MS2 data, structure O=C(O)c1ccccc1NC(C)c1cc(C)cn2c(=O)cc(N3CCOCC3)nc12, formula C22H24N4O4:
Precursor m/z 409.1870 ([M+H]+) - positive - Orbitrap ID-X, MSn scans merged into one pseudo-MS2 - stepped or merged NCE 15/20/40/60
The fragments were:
30-100%	142.0526 [C9H6N2+]; 157.0761 [C10H9N2+]; 185.0711 [C11H9N2O+]; 272.1395 [C15H18N3O2+]
5-30%	88.0757 [C4H10NO+]; 91.0542; 103.0542 [C8H7+]; 118.0651 [C8H8N+]; 130.0651 [C9H8N+]; 148.0757 [C9H10NO+]; 175.0868
